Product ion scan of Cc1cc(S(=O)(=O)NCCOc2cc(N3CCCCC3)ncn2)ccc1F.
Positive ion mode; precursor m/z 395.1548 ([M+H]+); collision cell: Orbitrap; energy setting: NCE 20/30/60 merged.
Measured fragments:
109.0449:15[C7H6F+] 127.0555:8 135.0918:5 136.0759:2 137.0511:26 173.0070:9[C7H6FO2S+] 180.1133:100[C9H14N3O+] 216.0492:29[C9H11FNO2S+] 395.1549:31[C18H24FN4O3S+]
